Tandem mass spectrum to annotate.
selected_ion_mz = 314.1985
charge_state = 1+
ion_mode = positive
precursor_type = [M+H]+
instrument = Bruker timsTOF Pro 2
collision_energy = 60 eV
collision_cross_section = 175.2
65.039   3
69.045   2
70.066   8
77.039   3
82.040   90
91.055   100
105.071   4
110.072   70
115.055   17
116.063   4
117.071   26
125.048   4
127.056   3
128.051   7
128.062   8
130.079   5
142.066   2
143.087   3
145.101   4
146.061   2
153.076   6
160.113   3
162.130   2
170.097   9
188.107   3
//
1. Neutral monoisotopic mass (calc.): 313.1903
2. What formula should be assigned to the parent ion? C17H24N5O+
3. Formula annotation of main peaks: 170.097 C12H12N+; 128.062 C10H8+; 117.071 C9H9+; 115.055 C9H7+; 110.072 C5H8N3+; 91.055 C7H7+; 82.040 C3H4N3+; 70.066 C4H8N+
4. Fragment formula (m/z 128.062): C10H8+
5. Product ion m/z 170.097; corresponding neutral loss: C5H12N4O
6. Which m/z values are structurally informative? 91.055 = benzyl/tropylium
7. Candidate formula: C17H23N5O
8. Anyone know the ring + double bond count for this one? 9
9. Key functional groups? urea; benzene ring; piperidine
10. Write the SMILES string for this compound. CCn1ncnc1CNC(=O)N1CCCC(c2ccccc2)C1
